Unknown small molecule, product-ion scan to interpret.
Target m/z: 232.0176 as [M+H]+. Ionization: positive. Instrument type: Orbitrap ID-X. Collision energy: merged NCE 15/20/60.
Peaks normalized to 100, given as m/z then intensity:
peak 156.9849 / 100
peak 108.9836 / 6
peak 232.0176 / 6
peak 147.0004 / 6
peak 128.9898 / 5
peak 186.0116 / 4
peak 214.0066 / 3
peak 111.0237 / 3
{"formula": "C9H7ClFNO3", "groups": "carboxylic acid; amide; benzene ring; aryl fluoride; aryl chloride", "smiles": "O=C(O)CNC(=O)c1c(F)cccc1Cl"}
